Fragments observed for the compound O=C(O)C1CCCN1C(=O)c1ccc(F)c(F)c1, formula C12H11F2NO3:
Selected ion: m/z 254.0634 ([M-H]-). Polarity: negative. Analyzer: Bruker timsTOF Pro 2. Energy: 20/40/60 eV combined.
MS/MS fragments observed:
{"mz_values": [73.008, 93.015, 96.045, 113.021, 141.016, 180.027, 180.063, 182.042, 190.067, 208.058, 210.074, 254.063],
 "intensity_values": [11, 34, 13, 100, 8, 11, 3, 35, 2, 14, 34, 29],
 "assignment": ["C6H-", "C6H2F-", "C5H6NO-", "C6H3F2-", "C7H3F2O-", "C9H4F2NO-", "C10H8F2N-", "C9H6F2NO-", "C11H9FNO-", "C11H8F2NO-", "C11H10F2NO-", "C12H10F2NO3-"]}
